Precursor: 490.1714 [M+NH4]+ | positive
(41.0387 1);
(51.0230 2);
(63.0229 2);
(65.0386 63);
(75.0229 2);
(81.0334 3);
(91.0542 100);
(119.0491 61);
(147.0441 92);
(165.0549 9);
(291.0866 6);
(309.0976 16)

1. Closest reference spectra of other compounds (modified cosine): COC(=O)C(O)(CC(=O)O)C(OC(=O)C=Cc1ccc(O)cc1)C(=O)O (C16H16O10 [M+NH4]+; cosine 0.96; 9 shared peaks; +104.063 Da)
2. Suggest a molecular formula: C24H24O10
3. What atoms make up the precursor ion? C24H28NO10+
4. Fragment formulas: 309.0976 C15H17O7+, 291.0866 C15H15O6+, 165.0549 C9H9O3+, 147.0441 C9H7O2+, 119.0491 C8H7O+, 91.0542 C7H7+, 81.0334 C5H5O+, 65.0386 C5H5+
5. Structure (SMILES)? O=C(C=Cc1ccc(O)cc1)OCC1OC(OC(=Cc2ccccc2)C(=O)O)C(O)C(O)C1O
6. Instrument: Orbitrap ID-X, MSn scans merged into one pseudo-MS2
7. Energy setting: NCE 15/20/40/60 merged
